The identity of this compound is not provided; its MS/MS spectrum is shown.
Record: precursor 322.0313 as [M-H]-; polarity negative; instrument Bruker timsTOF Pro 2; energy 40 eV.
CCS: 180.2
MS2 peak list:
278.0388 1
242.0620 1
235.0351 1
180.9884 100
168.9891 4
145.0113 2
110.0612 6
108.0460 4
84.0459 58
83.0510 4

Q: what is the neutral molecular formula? C15H14ClNO3S
Which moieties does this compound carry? carboxylic acid; amide; benzene ring; thiophene; aryl chloride
Can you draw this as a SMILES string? Cc1c(CNC(=O)C2(C(=O)O)CC2)sc2ccc(Cl)cc12
